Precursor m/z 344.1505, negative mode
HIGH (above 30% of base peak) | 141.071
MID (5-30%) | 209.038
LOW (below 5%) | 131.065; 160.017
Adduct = [M+HCOO]-
Candidate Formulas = C18H21NO3 (+0.5 ppm), C12H23F2NO5 (-7.1 ppm), C10H26ClN5OS (-7.9 ppm); 25 CHNOPSFCl formulas within 10 ppm
Formula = C18H21NO3
Fragments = 141.071 C11H9-
Smiles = O=C(Cc1cccc2ccccc12)NCC1(O)CCOCC1
Name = N-[(4-hydroxyoxan-4-yl)methyl]-2-(naphthalen-1-yl)acetamide
Instrument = Bruker timsTOF Pro 2
Collision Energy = 60 eV
Ccs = 182.9
